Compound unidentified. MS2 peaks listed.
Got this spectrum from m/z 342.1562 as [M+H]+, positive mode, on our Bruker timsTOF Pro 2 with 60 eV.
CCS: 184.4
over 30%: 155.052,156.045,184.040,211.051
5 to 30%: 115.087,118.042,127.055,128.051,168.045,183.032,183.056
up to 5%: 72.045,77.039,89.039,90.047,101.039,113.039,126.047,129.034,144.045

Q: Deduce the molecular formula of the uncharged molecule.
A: C17H19N5O3
Q: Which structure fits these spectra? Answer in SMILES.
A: CN(C)C(=O)NCCNC(=O)c1c[nH]nc1-c1cc2ccccc2o1
Q: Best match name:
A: 3-(1-benzofuran-2-yl)-N-{2-[(dimethylcarbamoyl)amino]ethyl}-1H-pyrazole-4-carboxamide
